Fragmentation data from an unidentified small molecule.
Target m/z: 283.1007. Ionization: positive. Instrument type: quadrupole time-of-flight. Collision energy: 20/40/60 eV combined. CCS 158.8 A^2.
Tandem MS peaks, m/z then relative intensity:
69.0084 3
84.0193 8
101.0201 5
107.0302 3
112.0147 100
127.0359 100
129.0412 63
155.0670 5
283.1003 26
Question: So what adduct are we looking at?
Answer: [M+H]+
Question: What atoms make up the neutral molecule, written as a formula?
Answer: C12H12F2N4O2
Question: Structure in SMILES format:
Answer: CC(Cc1c(F)cccc1F)NC(=O)c1nc(=O)[nH][nH]1
